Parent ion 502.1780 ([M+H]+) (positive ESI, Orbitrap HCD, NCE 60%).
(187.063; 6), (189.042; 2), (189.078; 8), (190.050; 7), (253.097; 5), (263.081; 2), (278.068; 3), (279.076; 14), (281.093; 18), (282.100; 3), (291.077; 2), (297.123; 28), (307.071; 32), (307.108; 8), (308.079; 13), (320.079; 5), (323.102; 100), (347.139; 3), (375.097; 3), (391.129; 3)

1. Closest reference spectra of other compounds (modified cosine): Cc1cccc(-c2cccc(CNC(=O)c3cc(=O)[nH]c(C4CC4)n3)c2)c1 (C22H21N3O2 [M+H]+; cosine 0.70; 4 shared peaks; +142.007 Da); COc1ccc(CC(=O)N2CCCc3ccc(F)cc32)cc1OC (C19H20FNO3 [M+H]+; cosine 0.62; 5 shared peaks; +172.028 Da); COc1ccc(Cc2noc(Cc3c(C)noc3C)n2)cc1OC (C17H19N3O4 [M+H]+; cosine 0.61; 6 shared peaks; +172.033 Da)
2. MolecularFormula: C28H24FN3O5
3. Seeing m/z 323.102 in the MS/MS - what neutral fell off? C10H10FNO
4. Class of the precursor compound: Ethers
5. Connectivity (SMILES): COc1cc2nccc(Oc3ccc(NC(=O)C4(C(=O)Nc5ccc(F)cc5)CC4)cc3)c2cc1OC
6. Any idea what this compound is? Cabozantinib
